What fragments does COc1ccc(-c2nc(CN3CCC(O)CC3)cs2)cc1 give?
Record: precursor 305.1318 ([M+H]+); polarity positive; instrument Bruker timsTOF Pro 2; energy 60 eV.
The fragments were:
Tall (30-100%): m/z 134.0608
Medium (5-30%): m/z 70.9964, 91.0429, 119.0373, 134.0193
Short (0-5%): m/z 77.0400 [C6H5+], 161.0300 [C9H7NS+], 162.0139, 177.0378, 204.0486 [C11H10NOS+]
CCS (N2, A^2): 176.1
